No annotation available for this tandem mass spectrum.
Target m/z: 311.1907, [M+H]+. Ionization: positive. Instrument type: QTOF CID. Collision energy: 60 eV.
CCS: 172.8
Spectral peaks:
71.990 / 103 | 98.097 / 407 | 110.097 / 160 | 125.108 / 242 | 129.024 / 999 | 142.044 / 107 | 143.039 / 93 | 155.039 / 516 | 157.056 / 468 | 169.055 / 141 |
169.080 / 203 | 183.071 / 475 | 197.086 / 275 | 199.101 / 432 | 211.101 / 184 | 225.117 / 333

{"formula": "C15H26N4OS", "smiles": "N1(c2nnc(SCC)n2CC2CCCO2)CCC(C)CC1"}
